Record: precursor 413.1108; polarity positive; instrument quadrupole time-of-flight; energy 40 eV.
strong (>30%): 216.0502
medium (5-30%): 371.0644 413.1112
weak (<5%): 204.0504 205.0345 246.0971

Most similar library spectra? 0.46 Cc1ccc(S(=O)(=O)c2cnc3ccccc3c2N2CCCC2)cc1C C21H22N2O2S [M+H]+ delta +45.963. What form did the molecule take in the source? [M+H]+. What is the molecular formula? C17H16ClF3N6O. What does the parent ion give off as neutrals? C3H6 (propene) to 371.0644. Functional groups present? amide, benzene ring, pyrimidine, trifluoromethyl, aryl chloride. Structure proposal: CCCN(CC(=O)Nc1ccc(Cl)cc1)c1cc(C(F)(F)F)nc2ncnn12. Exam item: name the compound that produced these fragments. N-(4-chlorophenyl)-2-{propyl[5-(trifluoromethyl)-[1,2,4]triazolo[1,5-a]pyrimidin-7-yl]amino}acetamide.
